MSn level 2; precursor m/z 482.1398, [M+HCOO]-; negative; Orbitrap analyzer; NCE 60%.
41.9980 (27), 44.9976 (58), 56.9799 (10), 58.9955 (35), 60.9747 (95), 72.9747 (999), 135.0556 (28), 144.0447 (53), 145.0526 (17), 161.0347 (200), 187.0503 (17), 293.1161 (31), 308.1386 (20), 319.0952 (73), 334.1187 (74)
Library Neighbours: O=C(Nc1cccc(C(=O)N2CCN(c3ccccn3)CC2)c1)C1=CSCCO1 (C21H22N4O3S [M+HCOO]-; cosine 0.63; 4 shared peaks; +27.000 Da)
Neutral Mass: 437.1409
Candidate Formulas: C18H26F2NO7P (+0.2 ppm), C23H23N3O4S (+1.5 ppm), C18H21ClF5N5 (+2.4 ppm), C14H30Cl2FN5O3S (-3.3 ppm); 103 CHNOPSFCl formulas within 5 ppm
Formula: C23H23N3O4S
Fragments: 334.1187 C19H16N3O3-, 72.9747 C2HOS-, 58.9955 C2H3S-
Class: Benzenoids / Benzene and substituted derivatives
Smiles: COc1ccc2[nH]cc(CCNC(=O)c3ccc(NC(=O)C4=CSCCO4)cc3)c2c1
Name: N-(4-{[2-(5-METHOXY-1H-INDOL-3-YL)ETHYL]CARBAMOYL}PHENYL)-5,6-DIHYDRO-1,4-OXATHIINE-2-CARBOXAMIDE
